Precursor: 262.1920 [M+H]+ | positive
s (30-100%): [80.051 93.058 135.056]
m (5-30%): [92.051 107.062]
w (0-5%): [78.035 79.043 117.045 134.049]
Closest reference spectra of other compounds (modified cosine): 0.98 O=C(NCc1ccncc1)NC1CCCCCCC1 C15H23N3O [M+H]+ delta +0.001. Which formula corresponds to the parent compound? C15H23N3O. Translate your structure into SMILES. O=C(NCCCC1CCCC1)NCc1ccncc1. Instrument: Bruker timsTOF Pro 2. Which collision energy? 60 eV. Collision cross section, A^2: 176.8.
